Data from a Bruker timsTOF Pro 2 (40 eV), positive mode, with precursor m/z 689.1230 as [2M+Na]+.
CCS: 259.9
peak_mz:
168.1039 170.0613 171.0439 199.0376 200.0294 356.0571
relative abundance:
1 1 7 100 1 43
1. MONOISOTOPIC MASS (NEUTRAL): 333.0671
2. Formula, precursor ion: C32H30N2NaO10S2+
3. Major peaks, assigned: 356.0571 C16H15NNaO5S+
4. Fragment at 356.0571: C16H15NNaO5S+
5. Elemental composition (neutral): C16H15NO5S
6. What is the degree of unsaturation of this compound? 10
7. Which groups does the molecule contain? carboxylic acid; amide; methoxy; benzene ring; thiophene
8. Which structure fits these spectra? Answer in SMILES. COc1csc(C(=O)NC(C(=O)O)c2ccc3c(c2)CCO3)c1
9. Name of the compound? 2-(2,3-dihydro-1-benzofuran-5-yl)-2-[(4-methoxythiophen-2-yl)formamido]acetic acid
